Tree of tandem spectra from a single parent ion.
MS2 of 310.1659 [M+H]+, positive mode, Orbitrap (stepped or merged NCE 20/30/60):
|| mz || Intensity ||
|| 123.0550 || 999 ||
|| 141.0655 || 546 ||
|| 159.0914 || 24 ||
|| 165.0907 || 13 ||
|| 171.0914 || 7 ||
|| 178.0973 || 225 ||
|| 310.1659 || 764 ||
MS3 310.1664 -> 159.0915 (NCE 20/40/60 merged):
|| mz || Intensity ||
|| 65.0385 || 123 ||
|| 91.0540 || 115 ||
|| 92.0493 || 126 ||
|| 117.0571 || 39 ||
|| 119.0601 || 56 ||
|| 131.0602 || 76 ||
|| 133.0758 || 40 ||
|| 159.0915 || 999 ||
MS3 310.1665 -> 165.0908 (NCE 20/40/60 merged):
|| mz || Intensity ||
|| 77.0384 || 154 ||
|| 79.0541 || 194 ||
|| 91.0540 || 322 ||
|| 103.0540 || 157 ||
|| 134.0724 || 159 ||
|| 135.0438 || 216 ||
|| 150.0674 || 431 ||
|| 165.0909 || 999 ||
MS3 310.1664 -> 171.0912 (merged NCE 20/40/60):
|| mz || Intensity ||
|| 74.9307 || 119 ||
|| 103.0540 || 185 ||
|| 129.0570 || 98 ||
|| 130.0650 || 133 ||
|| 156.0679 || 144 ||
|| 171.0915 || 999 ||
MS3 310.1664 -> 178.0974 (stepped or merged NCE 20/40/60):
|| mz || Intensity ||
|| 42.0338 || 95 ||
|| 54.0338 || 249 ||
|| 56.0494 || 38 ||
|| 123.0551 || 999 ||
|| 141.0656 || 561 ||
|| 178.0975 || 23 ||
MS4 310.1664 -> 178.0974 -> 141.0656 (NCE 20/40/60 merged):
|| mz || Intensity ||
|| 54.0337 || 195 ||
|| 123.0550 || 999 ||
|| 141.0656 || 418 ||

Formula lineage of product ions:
C17H20N5O+ -(C7H9N3O)-> C10H11N2+
C17H20N5O+ -(C9H9N2)-> C8H11N3O+
C17H20N5O+ -(C6H9N3O)-> C11H11N2+
C17H20N5O+ -(C8H8N2)-> C9H12N3O+
{"formula": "C17H19N5O", "smiles": "Cc1cc(C(=O)N2CC(n3c(C)nc4ccccc43)C2)nn1C"}
